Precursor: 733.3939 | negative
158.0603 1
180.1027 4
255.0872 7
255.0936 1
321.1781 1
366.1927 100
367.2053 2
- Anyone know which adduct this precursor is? [2M-H]-
- Empirical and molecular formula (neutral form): C20H25N5O2
- Proposed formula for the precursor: C40H49N10O4-
- SMILES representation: Cn1cnnc1-c1ccc(NC(=O)C2CC(=O)N(C3CCCCC3)C2)cc1
- MS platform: Bruker timsTOF Pro 2
- Collision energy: 60 eV
- Collision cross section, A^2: 282.2
